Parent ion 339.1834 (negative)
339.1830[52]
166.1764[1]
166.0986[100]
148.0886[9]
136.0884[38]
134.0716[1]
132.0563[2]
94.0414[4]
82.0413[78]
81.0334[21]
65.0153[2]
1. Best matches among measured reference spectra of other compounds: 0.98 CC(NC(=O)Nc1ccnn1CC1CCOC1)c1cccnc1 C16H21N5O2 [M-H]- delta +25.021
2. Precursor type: [M-H]-
3. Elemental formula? C19H24N4O2
4. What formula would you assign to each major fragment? 166.0986 C8H12N3O-, 148.0886 C8H10N3-, 136.0884 C7H10N3-, 94.0414 C4H4N3-, 82.0413 C3H4N3-
5. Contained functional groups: urea, benzene ring, pyrazole
6. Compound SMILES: O=C(NCc1ccc(C2CC2)cc1)Nc1ccnn1CC1CCOC1
7. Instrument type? Bruker timsTOF Pro 2
8. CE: 20/40/60 eV combined
9. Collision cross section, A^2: 191.8
